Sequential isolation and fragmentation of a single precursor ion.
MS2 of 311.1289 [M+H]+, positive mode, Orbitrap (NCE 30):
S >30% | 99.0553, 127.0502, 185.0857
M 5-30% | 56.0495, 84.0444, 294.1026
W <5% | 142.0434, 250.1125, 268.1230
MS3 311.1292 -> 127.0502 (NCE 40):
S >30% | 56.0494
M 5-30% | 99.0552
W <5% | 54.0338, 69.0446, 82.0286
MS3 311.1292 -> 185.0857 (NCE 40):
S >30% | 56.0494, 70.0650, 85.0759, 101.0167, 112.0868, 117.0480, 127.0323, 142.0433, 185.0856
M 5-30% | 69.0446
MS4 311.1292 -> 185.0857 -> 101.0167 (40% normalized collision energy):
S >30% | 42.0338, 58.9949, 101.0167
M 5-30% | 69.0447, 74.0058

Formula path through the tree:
C12H19N6O2S+ -(C7H12N4S)-> C5H7N2O2+
C12H19N6O2S+ -(C5H6N2O2)-> C7H13N4S+ -(C4H8N2)-> C3H5N2S+
Assigned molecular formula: C12H18N6O2S. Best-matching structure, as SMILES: Cc1nsc(N2CCN(C(=O)C3(NC(N)=O)CC3)CC2)n1.
